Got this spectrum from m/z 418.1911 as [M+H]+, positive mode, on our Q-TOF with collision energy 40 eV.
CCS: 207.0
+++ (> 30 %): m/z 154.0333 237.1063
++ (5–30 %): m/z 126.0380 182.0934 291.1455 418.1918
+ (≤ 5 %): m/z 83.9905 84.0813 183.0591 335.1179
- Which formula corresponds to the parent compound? C20H27N5O3S
- Chemical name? 5-(morpholin-4-yl)-2-{1-[2-(propan-2-yl)-1,3-thiazole-5-carbonyl]piperidin-3-yl}-2,3-dihydropyridazin-3-one
- Please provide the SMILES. CC(C)c1ncc(C(=O)N2CCCC(n3ncc(N4CCOCC4)cc3=O)C2)s1
